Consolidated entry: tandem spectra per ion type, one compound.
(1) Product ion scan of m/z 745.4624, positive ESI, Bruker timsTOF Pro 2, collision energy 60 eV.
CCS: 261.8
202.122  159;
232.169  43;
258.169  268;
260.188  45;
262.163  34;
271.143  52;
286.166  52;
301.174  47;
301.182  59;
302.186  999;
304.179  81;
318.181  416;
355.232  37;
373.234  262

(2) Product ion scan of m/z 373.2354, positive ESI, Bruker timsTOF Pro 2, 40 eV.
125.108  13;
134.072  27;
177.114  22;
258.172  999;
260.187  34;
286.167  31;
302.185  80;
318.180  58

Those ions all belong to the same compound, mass 372.2276 from 745.4624 as [2M+H]+; 372.2281 from 373.2354 as [M+H]+.
formula	C19H28N6O2
fragments	from the [M+H]+ precursor, 318.180 C15H22N6O2+, 286.167 C15H20N5O+, 260.187 C14H22N5+, 258.172 C14H20N5+
smiles	C=CC(C)ONC(=O)N1CCc2nnc(N3CC4CN(C)CC4C3)cc2C1
